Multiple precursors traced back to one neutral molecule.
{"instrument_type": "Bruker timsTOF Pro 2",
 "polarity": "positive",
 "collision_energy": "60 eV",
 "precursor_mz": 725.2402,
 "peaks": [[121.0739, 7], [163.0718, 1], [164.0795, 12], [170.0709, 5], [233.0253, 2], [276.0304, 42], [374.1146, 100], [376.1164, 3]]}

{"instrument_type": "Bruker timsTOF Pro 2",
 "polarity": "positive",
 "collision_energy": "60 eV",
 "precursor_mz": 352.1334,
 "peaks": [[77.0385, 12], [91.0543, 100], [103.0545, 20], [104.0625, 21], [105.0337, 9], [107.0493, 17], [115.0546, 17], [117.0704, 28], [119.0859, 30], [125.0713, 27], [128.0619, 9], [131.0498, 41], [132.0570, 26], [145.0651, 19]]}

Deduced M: 351.1255 from 725.2402 as [2M+Na]+; 351.1261 from 352.1334 as [M+H]+.
formula	C16H21N3O4S
fragments	from the [2M+Na]+ precursor, 374.1146 C16H21N3NaO4S+, 164.0795 C6H11N3NaO+, 121.0739 C5H10N2Na+
smiles	CC(C)Cc1nnc(NS(=O)(=O)c2cccc3c2OC(C)(C)C3)o1
